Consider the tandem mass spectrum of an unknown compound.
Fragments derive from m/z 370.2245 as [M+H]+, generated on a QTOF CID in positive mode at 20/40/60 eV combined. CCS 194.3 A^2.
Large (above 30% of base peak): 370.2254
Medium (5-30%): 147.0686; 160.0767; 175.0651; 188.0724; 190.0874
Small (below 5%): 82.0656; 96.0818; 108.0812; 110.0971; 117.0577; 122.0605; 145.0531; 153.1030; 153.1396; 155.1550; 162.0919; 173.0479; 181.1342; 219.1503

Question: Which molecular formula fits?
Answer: C20H27N5O2
Question: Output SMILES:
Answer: CCN1CCC2CCC(C1)N2C(=O)c1nnn(-c2ccc(OC)cc2)c1C
